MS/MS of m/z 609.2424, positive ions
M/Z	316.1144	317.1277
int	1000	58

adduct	[2M+Na]+
formula	C15H19NO5
instrument	Bruker timsTOF Pro 2
collision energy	40 eV
ccs	220.6
